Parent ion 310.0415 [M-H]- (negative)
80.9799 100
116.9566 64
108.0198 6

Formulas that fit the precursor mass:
C10H18Cl2F3NS (-0.4 ppm), C9H4F3N9O (-1.0 ppm), C13H14ClN3O2S (-2.4 ppm); 37 CHNOPSFCl formulas within 5 ppm
What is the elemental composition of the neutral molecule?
C13H14ClN3O2S
Best-matching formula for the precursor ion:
C13H13ClN3O2S-
Substructure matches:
amide, thiophene, pyrazole, aryl chloride
Annotated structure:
s1c(Cl)ccc1C(=O)Nc1cnn(CC2CCCO2)c1
Compound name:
5-chloro-N-{1-[(oxolan-2-yl)methyl]-1H-pyrazol-4-yl}thiophene-2-carboxamide
Which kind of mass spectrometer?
Orbitrap ID-X
Which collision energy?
NCE 60%
